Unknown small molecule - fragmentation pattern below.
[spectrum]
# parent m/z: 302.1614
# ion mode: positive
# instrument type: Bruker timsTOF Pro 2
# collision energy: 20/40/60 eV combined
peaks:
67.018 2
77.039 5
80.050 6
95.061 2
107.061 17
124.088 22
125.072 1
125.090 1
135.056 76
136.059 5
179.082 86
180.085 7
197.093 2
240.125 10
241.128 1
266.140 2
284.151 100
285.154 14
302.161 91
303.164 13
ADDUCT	[M+H]+
NEUTRAL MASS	301.1539
PRECURSOR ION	C15H20N5O2+
FRAGMENTS	284.151 C15H18N5O+, 179.082 C9H11N2O2+, 135.056 C7H7N2O+, 124.088 C6H10N3+, 107.061 C6H7N2+
NEUTRAL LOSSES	H2O (water) to 284.151
FORMULA	C15H19N5O2
RDBE	9
GROUPS	amide; pyrazole; pyrimidine
SMILES	Cc1cnc(CNC(=O)c2n[nH]c3c2CC(C)OC3C)nc1
NAME	rac-(5R,7S)-5,7-dimethyl-N-[(5-methylpyrimidin-2-yl)methyl]-1H,4H,5H,7H-pyrano[3,4-c]pyrazole-3-carboxamide
